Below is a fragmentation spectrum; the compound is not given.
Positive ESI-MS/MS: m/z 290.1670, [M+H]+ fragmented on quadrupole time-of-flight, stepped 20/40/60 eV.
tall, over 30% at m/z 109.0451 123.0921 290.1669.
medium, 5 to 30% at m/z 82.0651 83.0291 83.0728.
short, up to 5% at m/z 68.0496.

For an [M+H]+ ion, the uncharged species has mass 290.1670 - 1.0073 = 289.1597 Da.
Formula: C16H20FN3O, +2.4 ppm, RDBE 8 (one of 13 candidates at 10 ppm).
Sub-formulas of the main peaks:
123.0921 C7H11N2+, loss of C9H10FNO
109.0451 C7H6F+, loss of C9H15N3O; fluorobenzyl
83.0728 C5H9N+, loss of C11H12FN2O
82.0651 C5H8N+, loss of C11H13FN2O
68.0496 C4H6N+, loss of C12H15FN2O
The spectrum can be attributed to 2-(3,5-dimethyl-1H-pyrazol-4-yl)-N-[(2-fluorophenyl)methyl]-N-methylpropanamide, C16H20FN3O, Cc1n[nH]c(C)c1C(C)C(=O)N(C)Cc1ccccc1F.
A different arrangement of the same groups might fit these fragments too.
